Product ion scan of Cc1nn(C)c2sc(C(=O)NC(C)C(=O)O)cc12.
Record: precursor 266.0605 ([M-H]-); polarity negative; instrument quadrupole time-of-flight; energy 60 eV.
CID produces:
strong (>30%): 94.9838 136.0102 [C6H4N2S-] 151.0334 [C7H7N2S-]
medium (5-30%): 135.0019 [C6H3N2S-] 135.9992 138.0261 [C6H6N2S-] 153.0513 164.0043 [C7H4N2OS-]
weak (<5%): 65.9978 91.0293 119.0608 132.0314 134.9913 150.9968 164.0096
Collision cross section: 169.1
